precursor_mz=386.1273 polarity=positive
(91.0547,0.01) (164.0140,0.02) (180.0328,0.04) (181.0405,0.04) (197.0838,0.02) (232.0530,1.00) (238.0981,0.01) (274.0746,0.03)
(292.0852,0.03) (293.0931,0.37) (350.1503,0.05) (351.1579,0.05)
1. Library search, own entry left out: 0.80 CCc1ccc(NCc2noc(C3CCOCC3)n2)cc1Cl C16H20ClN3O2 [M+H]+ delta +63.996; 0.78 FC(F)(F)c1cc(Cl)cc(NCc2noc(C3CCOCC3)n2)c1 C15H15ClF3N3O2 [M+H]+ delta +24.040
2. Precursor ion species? [M+H]+
3. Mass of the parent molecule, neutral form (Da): 385.1193
4. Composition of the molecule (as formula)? C20H20ClN3O3
5. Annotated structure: C1COCCC1c1nc(CNc2cc(Cl)ccc2Oc2ccccc2)no1
6. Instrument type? Bruker timsTOF Pro 2
7. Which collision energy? 20 eV
8. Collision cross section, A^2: 198.6
